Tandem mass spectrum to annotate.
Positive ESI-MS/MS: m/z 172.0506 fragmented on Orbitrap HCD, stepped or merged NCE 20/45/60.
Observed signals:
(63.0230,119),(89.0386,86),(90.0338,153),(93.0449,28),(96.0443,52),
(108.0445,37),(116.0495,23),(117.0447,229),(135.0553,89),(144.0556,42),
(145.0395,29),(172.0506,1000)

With [M+H-H2O]+ as the ion type, we get M = 172.0506 + 17.0033 = 189.0539.
Mass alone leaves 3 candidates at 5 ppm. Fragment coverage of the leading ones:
C9H7N3O2 +0.3 ppm, 90%
Result: C9H7N3O2 explains the most MS/MS signal at +0.3 ppm, RDBE 8.
Proposed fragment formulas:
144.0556 C8H6N3+, loss of carbon monoxide (CO)
108.0445 C6H6NO+, loss of C3N2
96.0443 C5H6NO+, loss of C4N2
90.0338 C6H4N+, loss of C3H2N2O
63.0230 C5H3+, loss of C4H3N3O
This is 2-(1H-pyrazol-1-yl)pyridine-3-carboxylic acid (C9H7N3O2): c1(-n2cccn2)ncccc1C(=O)O
